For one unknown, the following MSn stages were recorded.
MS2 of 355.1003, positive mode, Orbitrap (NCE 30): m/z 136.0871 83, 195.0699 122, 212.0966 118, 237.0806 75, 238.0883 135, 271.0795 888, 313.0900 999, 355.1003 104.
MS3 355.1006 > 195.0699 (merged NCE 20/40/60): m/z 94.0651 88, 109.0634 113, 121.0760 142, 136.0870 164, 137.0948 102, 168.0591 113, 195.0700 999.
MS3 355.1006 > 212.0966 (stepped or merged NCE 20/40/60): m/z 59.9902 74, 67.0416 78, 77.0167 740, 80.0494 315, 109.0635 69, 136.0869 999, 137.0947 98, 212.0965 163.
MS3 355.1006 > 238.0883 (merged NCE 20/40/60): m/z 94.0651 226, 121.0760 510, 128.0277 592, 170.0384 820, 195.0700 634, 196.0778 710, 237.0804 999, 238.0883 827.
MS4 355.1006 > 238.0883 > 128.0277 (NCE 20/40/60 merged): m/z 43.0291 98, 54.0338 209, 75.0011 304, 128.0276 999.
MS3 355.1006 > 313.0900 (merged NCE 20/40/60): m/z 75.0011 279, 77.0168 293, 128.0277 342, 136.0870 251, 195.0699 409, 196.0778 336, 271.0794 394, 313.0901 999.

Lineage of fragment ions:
C13H19N6O2S2+ -(C2H2O)-> C11H17N6OS2+
- Ionization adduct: [M+H]+
- Formula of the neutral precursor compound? C13H18N6O2S2
- Report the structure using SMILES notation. CC(=O)Nc1nnc(CCCCCc2nnc(NC(C)=O)s2)s1
